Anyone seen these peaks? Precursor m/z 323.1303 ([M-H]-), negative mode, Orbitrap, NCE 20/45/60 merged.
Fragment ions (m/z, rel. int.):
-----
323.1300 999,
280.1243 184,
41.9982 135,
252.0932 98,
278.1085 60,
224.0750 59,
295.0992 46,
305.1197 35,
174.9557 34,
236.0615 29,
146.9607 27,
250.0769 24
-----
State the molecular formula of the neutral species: C18H17FN4O
Structure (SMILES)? C1(c2ccc(-c3nc4c(C(N)=O)cccc4[nH]3)c(F)c2)CCCN1
